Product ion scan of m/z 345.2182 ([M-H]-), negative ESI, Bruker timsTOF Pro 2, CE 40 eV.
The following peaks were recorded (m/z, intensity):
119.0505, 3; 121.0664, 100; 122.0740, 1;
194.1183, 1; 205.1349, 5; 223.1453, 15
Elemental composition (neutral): C20H30N2O3. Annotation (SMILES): Cc1ccc(OCCC(=O)NC2(C(N)=O)CCC(C)(C)CC2)cc1C.
